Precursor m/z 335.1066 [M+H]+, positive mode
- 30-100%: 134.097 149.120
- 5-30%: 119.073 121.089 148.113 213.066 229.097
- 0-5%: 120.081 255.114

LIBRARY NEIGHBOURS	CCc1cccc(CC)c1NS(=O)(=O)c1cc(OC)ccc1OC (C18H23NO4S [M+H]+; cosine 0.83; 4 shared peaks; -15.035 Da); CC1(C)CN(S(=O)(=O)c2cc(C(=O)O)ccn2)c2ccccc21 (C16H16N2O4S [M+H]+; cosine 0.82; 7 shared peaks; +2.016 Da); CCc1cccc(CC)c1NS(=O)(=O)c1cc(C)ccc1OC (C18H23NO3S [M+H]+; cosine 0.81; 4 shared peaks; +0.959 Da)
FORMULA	C16H18N2O4S
FRAGMENTS	149.120 C10H15N+, 148.113 C10H14N+, 134.097 C9H12N+
SMILES	CC(C)c1cccc(N(C)S(=O)(=O)c2cc(C(=O)O)ccn2)c1
INSTRUMENT	Bruker timsTOF Pro 2
COLLISION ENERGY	40 eV
CCS	177.9
